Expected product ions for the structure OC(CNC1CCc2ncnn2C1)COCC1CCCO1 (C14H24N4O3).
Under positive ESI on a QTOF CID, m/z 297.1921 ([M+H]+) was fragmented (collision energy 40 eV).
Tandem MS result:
85.066 : 6%
96.056 : 10%
112.076 : 7%
122.072 : 100%
124.088 : 8%
151.099 : 21%
177.114 : 5%
214.144 : 5%
Collision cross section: 164.6
